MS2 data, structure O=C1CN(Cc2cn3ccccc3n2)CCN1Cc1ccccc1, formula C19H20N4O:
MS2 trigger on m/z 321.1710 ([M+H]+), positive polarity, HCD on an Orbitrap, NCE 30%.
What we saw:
+++ over 30% at m/z 131.060.
++ 5 to 30% at m/z 148.076; 148.112; 293.177; 321.172.
+ up to 5% at m/z 130.041; 161.097; 174.103; 175.123; 188.118; 202.121.
